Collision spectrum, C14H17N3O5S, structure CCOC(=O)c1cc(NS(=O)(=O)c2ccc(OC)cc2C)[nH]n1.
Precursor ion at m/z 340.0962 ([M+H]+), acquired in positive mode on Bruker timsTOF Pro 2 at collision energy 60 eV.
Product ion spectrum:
<pre>
* 78.047 -> 22 <C6H6+>;
* 81.033 -> 48;
* 91.056 -> 59 <C7H7+>;
* 108.058 -> 100;
* 109.012 -> 28 <C6H5S+>;
* 109.028 -> 22;
* 121.066 -> 43 <C8H9O+>;
* 122.073 -> 35
</pre>
